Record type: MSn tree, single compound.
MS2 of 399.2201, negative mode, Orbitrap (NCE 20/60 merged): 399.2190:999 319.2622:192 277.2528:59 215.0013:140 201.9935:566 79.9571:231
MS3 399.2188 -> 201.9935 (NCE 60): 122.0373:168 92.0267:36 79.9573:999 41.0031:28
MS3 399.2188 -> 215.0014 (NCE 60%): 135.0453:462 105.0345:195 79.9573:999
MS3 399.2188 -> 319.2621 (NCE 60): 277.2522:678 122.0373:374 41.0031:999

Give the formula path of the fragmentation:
C21H35O5S- -(C14H29)-> C7H6O5S-
C21H35O5S- -(C13H28)-> C8H7O5S-
C21H35O5S- -(O3S)-> C21H35O2-
adduct: [M-H]-
formula: C21H36O5S
smiles: CC(C)CCCCCCCCCCCCc1cc(O)cc(OS(=O)(=O)O)c1
name: Panosialin wA
main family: Streptomycetaceae
